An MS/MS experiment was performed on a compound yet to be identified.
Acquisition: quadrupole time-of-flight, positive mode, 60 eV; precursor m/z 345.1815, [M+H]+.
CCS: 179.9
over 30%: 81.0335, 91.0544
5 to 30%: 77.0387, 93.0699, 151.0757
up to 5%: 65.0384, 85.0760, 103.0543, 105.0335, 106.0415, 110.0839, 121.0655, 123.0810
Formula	C19H24N2O4
Smiles	COc1cccc(OC)c1CC(=O)N1CCN(Cc2ccco2)CC1
